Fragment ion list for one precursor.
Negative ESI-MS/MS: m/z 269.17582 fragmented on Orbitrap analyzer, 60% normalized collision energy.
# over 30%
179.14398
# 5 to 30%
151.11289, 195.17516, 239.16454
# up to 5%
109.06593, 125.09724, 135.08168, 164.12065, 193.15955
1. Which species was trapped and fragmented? [M-H]-
2. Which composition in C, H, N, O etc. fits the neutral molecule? C15H26O4
3. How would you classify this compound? Lipids and lipid-like molecules > Prenol lipids > Monoterpenoids
4. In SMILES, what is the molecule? CC1CCC2C(C)(C)CC(C)(CO)C2(O)C1C(=O)O
